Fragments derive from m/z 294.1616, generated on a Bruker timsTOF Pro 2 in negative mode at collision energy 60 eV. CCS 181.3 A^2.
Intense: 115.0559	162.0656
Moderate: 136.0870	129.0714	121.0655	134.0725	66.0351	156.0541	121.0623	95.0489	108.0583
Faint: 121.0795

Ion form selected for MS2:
[M-H]-
Monoisotopic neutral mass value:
295.1685
Precursor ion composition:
C18H20N3O-
Assign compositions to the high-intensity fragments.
136.0870 C7H10N3-; 134.0725 C7H8N3-; 129.0714 C10H9-; 115.0559 C9H7-; 66.0351 C4H4N-
Label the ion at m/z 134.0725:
C7H8N3-
Seeing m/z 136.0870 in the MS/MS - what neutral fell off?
C11H10O
Determine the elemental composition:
C18H21N3O
Anyone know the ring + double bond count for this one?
10
Which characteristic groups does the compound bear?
amide; benzene ring; pyrazole
Name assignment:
N-(3-cyclopropyl-4-methyl-1H-pyrazol-5-yl)-2-(2-methylphenyl)cyclopropane-1-carboxamide
Best-matching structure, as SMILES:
Cc1ccccc1C1CC1C(=O)Nc1[nH]nc(C2CC2)c1C
